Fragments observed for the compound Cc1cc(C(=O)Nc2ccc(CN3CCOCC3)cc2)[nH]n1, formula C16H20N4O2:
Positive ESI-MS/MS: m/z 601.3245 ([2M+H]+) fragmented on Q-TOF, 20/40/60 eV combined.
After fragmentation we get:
strong (>30%): 301.1656 [C16H21N4O2+] 214.0982 [C12H12N3O+]
medium (5-30%): 215.1067 106.0659 [C7H8N+]
Ion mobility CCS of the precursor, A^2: 241.6
